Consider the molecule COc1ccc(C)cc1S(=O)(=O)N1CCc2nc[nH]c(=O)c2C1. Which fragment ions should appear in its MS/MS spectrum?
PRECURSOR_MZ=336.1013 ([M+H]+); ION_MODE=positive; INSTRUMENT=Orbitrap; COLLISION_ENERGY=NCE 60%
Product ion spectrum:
Abundant [> 30 %] | 123.0548 [C6H7N2O+],91.0538 [C7H7+]
Less abundant [5–30 %] | 96.0440,68.0491,95.0487,109.0644 [C7H9O+],80.0491,93.0694 [C7H9+],150.0657 [C7H8N3O+],95.0600 [C5H7N2+],65.0383,53.0383,126.0545,124.0626 [C6H8N2O+]
Low abundance [≤ 5 %] | 119.0600 [C7H7N2+],77.0382 [C6H5+],105.0443 [C6H5N2+],70.0284
